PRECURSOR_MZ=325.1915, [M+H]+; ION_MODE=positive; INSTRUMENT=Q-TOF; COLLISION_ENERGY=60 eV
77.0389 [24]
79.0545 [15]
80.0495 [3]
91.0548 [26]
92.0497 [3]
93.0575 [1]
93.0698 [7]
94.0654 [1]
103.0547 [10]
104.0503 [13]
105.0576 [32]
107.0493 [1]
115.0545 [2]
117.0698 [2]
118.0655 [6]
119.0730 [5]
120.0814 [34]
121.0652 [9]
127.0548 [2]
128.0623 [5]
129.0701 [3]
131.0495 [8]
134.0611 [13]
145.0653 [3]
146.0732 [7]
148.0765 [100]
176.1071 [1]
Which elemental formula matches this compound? C20H24N2O2. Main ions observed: 148.0765 C9H10NO+, 134.0611 C8H8NO+, 120.0814 C8H10N+, 105.0576 C7H7N+, 104.0503 C7H6N+, 91.0548 C7H7+, 79.0545 C6H7+, 77.0389 C6H5+. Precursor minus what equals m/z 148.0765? C11H15NO. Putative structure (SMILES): COc1ccc(C2CCCN2C(=O)c2ccc(N(C)C)cc2)cc1.
